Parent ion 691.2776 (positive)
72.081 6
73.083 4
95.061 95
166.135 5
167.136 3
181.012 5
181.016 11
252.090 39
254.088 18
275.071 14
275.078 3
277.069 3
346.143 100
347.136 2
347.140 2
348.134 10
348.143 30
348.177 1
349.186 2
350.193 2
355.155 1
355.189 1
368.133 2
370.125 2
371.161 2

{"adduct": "[2M+H]+", "formula": "C17H20ClN5O", "precursor_ion": "C34H41Cl2N10O2+", "fragments": "346.143 C17H21ClN5O+, 252.090 C12H15ClN3O+, 181.016 C8H6ClN2O+, 166.135 C9H16N3+, 95.061 C5H7N2+, 72.081 C4H10N+", "smiles": "CCCN(Cc1nnc(-c2ccccc2Cl)o1)Cc1c[nH]nc1C", "instrument": "Bruker timsTOF Pro 2", "collision_energy": "stepped 20/40/60 eV", "ccs": "251.8"}
